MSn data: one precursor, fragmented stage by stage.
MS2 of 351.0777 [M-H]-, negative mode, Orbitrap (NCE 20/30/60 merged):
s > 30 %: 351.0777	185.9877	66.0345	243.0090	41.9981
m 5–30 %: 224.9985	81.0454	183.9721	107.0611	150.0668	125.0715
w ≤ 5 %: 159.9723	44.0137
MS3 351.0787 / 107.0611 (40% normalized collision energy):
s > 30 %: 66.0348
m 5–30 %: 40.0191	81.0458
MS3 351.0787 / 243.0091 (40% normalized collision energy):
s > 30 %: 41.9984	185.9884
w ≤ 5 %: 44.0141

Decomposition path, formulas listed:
C16H17Cl2N4O-, minus C10H10Cl2N2O gives C6H7N2-
C16H17Cl2N4O-, minus C6H8N2 gives C10H9Cl2N2O-
FORMULA	C16H18Cl2N4O
SMILES	C1CN(c2ccc(Cl)c(Cl)c2)CCCN1C(=O)c1cc(C)[nH]n1
